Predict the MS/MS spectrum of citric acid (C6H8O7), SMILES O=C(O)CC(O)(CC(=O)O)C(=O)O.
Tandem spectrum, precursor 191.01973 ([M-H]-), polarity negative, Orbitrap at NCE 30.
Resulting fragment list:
129.01859 [0.040] 111.00816 [1.000] [C5H3O3-] 87.00817 [0.669] [C3H3O3-] 85.02889 [0.433] [C4H5O2-] 57.03403 [0.108] [C3H5O-]
